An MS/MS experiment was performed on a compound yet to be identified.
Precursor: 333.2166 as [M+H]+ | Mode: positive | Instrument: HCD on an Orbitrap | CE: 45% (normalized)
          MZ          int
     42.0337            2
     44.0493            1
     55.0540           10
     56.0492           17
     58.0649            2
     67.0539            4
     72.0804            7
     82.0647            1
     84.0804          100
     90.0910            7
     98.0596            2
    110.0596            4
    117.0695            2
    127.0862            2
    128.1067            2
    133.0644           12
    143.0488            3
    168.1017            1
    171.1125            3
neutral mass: 332.2100
precursor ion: C19H29N2O3+
diagnostic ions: 84.0804 = tetrahydropyridinium (piperidine type)
formula: C19H28N2O3
groups: amide; alcohol; tertiary amine; benzene ring; piperidine
smiles: CN(CCCO)C1CCN(C(=O)C2(O)Cc3ccccc3C2)CC1
